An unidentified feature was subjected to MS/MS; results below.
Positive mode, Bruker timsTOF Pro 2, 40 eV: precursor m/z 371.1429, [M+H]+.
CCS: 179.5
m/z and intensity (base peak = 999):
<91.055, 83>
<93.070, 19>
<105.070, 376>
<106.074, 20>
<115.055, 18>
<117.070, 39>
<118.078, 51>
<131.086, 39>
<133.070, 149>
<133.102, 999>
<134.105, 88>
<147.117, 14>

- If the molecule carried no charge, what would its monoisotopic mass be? 370.1351
- Which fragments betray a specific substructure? 91.055 = benzyl/tropylium
- What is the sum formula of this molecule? C20H22N2O3S
- Which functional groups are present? benzene ring
- Give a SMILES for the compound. Cc1ccc(-c2noc(CS(=O)(=O)Cc3ccc(C(C)C)cc3)n2)cc1
